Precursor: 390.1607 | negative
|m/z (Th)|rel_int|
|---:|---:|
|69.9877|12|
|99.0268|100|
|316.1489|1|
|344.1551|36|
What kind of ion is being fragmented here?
[M+HCOO]-
Anyone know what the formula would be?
C17H23N5OS
Exercise: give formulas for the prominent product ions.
344.1551 C17H22N5OS-
Loss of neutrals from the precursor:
CH2O2 (formic acid from the adduct) to 344.1551
What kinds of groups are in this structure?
amide; pyridine; piperidine
In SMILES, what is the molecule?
CCCc1nnsc1C(=O)NCC1CCN(c2ccncc2)CC1
Instrument:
Orbitrap ID-X
Energy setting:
NCE 15/20/60 merged
